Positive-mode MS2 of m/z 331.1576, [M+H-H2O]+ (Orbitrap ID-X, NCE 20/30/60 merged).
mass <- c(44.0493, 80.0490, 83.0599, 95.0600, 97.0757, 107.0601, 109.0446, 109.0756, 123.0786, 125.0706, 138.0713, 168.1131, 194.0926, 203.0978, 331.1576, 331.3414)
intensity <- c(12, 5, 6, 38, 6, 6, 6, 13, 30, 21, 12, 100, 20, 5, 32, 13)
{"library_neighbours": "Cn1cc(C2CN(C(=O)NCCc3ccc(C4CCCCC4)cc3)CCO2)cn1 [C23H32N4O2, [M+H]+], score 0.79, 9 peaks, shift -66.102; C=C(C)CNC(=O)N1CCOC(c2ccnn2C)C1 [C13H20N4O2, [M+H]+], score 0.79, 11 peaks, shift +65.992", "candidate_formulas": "C15H26FN2O4P (-1.5 ppm), C16H29Cl2F3 (+3.0 ppm), C17H21FN4O3 (+3.2 ppm), C11H23F3N4O5 (-3.3 ppm); 29 CHNOPSFCl formulas within 5 ppm", "formula": "C17H21FN4O3", "precursor_ion": "C17H20FN4O2+", "fragments": "168.1131 C8H14N3O+; 123.0786 C6H9N3+; 95.0600 C5H7N2+", "groups": "alcohol; urea; benzene ring; morpholine; pyrazole; aryl fluoride", "smiles": "Cn1cc(C2CN(C(=O)NCc3ccc(CO)c(F)c3)CCO2)cn1"}
